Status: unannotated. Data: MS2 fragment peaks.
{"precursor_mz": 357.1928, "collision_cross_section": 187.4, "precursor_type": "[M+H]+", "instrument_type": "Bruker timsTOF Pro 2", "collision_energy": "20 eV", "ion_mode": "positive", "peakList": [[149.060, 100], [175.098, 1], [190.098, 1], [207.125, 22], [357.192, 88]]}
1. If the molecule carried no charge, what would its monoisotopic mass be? 356.1848
2. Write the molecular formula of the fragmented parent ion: C19H25N4O3+
3. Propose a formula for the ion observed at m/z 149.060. C9H9O2+
4. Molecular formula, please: C19H24N4O3
5. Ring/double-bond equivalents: 10
6. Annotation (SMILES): COC1CC(c2nc(C3CC3)n[nH]2)N(Cc2ccc3c(c2)OCCO3)C1
